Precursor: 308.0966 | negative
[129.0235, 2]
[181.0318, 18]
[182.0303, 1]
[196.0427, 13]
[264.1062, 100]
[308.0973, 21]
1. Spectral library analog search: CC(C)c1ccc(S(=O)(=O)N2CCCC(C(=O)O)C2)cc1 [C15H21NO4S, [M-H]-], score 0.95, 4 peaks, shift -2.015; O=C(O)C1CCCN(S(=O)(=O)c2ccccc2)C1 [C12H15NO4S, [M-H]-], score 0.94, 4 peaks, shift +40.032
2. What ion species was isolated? [M-H]-
3. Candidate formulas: C15H19NO4S (+1.3 ppm), C13H21F2NOS2 (+2.0 ppm), C7H19Cl2F2N7 (-2.7 ppm), C13H22ClFNO2P (-7.1 ppm); 43 CHNOPSFCl formulas within 10 ppm
4. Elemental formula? C15H19NO4S
5. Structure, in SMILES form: O=C(O)C1CCCN(S(=O)(=O)c2ccc3c(c2)CCC3)C1
6. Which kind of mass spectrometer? Bruker timsTOF Pro 2
7. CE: 20/40/60 eV combined
8. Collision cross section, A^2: 176.9
